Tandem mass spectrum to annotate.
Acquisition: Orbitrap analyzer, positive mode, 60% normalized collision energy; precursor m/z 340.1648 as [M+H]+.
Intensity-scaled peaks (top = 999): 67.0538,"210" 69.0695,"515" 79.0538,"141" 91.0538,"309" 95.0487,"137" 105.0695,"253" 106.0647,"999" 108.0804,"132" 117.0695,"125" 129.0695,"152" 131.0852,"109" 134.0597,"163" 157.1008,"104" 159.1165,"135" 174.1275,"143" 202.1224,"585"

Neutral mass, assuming [M+H]+: 340.1648 - 1.0073 = 339.1575 Da.
5 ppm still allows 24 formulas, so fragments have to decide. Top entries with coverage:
C14H22ClN7O +0.3 ppm, 100%
C13H22N7O2P +0.8 ppm, 100%
C19H21N3O3 -2.3 ppm, 100%
C12H18FN9O2 +2.3 ppm, 100%
Tie-break: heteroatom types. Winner C19H21N3O3 (-2.3 ppm, RDBE 11); runner-up C14H22ClN7O needs more element kinds.
Here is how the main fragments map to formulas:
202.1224 C13H16NO+, loss of C6H6N2O2
174.1275 C12H16N+, loss of C7H6N2O3
134.0597 C8H8NO+, loss of C11H14N2O2
106.0647 C7H8N+, loss of C12H14N2O3
95.0487 C6H7O+, loss of C13H15N3O2
91.0538 C7H7+, loss of C12H15N3O3; benzyl/tropylium
79.0538 C6H7+, loss of C13H15N3O3
69.0695 C5H9+, loss of C14H13N3O3
67.0538 C5H7+, loss of C14H15N3O3
Bond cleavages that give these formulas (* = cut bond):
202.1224 *Cc1cccc(NC(=O)C2CCCC2)c1
134.0597 *Cc1cccc(NC(*)=O)c1
95.0487 *C(=O)C1CCCC1
91.0538 *Cc1cccc(*)c1
Spectrum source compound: O=C(O)c1cccc(NCc2cccc(NC(=O)C3CCCC3)c2)n1, C19H21N3O3.
